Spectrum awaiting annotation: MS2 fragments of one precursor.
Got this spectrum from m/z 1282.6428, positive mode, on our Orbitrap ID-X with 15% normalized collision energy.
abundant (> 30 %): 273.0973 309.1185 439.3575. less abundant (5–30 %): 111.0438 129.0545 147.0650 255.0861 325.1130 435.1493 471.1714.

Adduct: [M+NH4]+
Formula: C60H96O28
Groups: carboxylic acid, ester, alcohol, glycoside
Smiles: CC1OC(OC2C(CO)OC(OCC3OC(OC(=O)C45CCC(C)(C)CC4C4=CCC6C7(C)CCC(OC8OC(C(=O)O)C(O)C(OC9OC(CO)C(O)C(O)C9O)C8O)C(C)(C)C7CCC6(C)C4(C)CC5)C(O)C(O)C3O)C(O)C2O)C(O)C(O)C1O
